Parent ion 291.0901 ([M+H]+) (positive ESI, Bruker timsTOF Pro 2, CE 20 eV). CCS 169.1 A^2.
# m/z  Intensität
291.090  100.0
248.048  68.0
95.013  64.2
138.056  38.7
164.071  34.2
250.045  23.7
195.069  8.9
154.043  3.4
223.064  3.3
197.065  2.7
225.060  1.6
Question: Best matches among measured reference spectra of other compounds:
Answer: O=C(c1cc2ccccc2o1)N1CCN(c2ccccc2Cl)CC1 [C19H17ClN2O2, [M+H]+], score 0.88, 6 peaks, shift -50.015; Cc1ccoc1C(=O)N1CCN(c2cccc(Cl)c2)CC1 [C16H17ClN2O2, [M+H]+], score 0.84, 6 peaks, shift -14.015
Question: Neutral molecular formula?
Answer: C15H15ClN2O2
Question: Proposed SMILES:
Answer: O=C(c1ccco1)N1CCN(c2cccc(Cl)c2)CC1
Question: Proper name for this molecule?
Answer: 1-(3-chlorophenyl)-4-(furan-2-carbonyl)piperazine
